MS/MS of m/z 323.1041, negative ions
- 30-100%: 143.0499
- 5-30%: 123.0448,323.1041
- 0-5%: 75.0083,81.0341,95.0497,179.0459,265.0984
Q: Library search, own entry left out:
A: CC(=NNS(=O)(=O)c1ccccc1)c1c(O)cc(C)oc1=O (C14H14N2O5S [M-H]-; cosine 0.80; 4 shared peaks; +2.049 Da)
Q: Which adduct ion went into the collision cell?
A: [M-H]-
Q: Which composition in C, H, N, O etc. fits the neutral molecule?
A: C18H16N2O4
Q: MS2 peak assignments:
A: 179.0459 C8H7N2O3-, 143.0499 C10H7O-
Q: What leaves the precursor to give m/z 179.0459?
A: C10H8O
Q: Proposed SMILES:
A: Cc1occc1C(=O)NNC(=O)COc1ccc2ccccc2c1
Q: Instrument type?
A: Orbitrap ID-X
Q: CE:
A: 20% (normalized)
